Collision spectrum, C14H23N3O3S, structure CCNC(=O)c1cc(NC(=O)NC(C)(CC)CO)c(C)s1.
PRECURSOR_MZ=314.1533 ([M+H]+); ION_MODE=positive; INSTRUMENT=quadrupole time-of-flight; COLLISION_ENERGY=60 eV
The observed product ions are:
#mz, Intensity
80.0501, 89
81.0579, 100
85.0112, 20
97.0110, 19
99.0137, 9
110.0064, 34
112.0220, 28
114.0379, 60
138.0014, 13
140.0168, 19
165.0122, 2
165.9961, 82
CCS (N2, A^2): 176.7
